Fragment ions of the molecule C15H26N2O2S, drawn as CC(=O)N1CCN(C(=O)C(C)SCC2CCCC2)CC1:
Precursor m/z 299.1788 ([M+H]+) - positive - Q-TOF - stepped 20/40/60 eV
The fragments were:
299.179  41 C15H27N2O2S+, 257.169  9 C13H25N2OS+, 217.102  9 C9H17N2O2S+, 175.091  5 C7H15N2OS+, 143.089  33 C8H15S+
129.103  100 C6H13N2O+, 112.077  4 C6H10NO+, 87.092  34 C4H11N2+, 86.061  7 C4H8NO+, 83.086  10 C6H11+
81.071  14 C6H9+, 79.055  2, 75.027  6 C3H7S+
Collision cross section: 173.3
